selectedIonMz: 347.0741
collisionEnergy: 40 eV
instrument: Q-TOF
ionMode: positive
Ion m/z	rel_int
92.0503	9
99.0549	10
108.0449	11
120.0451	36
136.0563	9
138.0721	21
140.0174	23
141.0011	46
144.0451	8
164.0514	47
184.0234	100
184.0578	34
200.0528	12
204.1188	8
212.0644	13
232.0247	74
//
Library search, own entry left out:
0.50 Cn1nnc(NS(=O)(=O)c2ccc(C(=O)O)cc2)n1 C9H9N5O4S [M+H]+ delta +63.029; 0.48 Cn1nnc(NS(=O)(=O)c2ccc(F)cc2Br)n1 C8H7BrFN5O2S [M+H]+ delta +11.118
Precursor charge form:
[M+H]+
What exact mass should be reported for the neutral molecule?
346.0660
MolecularFormula:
C11H12F2N6O3S
Fragment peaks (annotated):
232.0247 C9H8F2NO2S+, 184.0578 C9H8F2NO+, 92.0503 C3H7FNO+
Write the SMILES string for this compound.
Cn1nnc(NS(=O)(=O)c2ccc(NC(=O)C(C)(F)F)cc2)n1
